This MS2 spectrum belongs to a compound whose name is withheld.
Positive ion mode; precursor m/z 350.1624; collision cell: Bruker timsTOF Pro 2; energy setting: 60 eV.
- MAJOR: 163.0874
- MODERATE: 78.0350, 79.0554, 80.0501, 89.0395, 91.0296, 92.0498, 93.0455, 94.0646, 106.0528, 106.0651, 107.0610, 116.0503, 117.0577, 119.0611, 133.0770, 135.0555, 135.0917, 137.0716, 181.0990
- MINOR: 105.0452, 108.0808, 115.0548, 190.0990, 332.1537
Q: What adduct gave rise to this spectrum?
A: [M+H]+
Q: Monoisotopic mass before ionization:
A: 349.1539
Q: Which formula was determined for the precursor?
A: C19H20N5O2+
Q: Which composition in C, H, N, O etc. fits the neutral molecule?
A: C19H19N5O2
Q: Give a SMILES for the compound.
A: O=C(Nc1ccc(-c2cc[nH]n2)cc1)c1cc(N2CCOCC2)ccn1
